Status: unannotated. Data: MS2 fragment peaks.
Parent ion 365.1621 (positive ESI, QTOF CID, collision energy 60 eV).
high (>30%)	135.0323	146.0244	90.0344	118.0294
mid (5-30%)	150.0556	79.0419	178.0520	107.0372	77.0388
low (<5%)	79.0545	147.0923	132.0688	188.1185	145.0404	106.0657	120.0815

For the [M+H]+ case the neutral comes to 365.1621 - 1.0073 = 364.1548 Da.
A 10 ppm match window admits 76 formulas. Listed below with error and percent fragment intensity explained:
C17H21FN4O4 +0.4 ppm, 100%
C13H20N10OS +1.6 ppm, 100%
C20H20N4O3 +3.5 ppm, 100%
Coverage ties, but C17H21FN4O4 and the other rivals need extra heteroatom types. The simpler C20H20N4O3 is right (+3.5 ppm; RDBE 13).
Fragment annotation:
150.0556 C8H8NO2+, loss of C12H13N3O
146.0244 C8H4NO2+, loss of C12H17N3O
118.0294 C7H4NO+, loss of C13H17N3O2
90.0344 C6H4N+, loss of C14H17N3O3
77.0388 C6H5+, loss of C14H16N4O3; phenyl
For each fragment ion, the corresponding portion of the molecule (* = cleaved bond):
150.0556 *c1cccc(NC(=O)OC)c1
146.0244 *C(=O)Nc1cccc(C(*)=O)c1
90.0344 *Nc1cccc(*)c1
Identified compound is methyl N-(3-{[3-methyl-1-(4-methylphenyl)-1H-pyrazol-5-yl]carbamoyl}phenyl)carbamate; C20H20N4O3; c1(C(=O)Nc2cc(C)nn2-c2ccc(C)cc2)cccc(NC(=O)OC)c1
